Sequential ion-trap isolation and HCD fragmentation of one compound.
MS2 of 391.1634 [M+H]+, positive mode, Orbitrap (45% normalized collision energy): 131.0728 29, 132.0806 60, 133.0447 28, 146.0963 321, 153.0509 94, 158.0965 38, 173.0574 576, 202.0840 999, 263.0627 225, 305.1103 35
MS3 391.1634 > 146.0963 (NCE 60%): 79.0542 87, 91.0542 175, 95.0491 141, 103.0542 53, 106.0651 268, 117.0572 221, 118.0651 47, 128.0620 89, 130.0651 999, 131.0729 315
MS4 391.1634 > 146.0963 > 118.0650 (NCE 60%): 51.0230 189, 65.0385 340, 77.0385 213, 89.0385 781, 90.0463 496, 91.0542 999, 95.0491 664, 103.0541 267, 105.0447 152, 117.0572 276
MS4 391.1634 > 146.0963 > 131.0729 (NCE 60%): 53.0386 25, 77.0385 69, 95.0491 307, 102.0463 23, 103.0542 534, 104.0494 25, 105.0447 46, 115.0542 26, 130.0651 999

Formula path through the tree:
C21H22F3N2O2+ -(C11H10F3NO2)-> C10H12N+ -(C2H4)-> C8H8N+
C21H22F3N2O2+ -(C11H10F3NO2)-> C10H12N+ -(CH3)-> C9H9N+
{"formula": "C21H21F3N2O2", "class": "Organoheterocyclic compounds / Benzoxazines", "smiles": "O=C1Nc2ccccc2C2(CCN(CCc3ccc(C(F)(F)F)cc3)CC2)O1"}
